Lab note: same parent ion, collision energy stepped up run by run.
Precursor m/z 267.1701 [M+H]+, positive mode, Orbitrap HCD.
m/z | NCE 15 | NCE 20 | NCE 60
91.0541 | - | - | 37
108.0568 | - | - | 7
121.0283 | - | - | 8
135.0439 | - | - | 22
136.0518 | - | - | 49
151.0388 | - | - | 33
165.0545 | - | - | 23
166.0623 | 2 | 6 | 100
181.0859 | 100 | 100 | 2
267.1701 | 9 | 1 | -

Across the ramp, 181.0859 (C10H13O3+) is the base peak at the low end and 166.0623 (C9H10O3+) at the high end.
fragments: 181.0859 C10H13O3+; 166.0623 C9H10O3+; 165.0545 C9H9O3+; 151.0388 C8H7O3+; 136.0518 C8H8O2+; 135.0439 C8H7O2+; 91.0541 C7H7+
formula: C14H22N2O3
smiles: N1CCN(Cc2ccc(OC)c(OC)c2OC)CC1
name: Trimetazidine
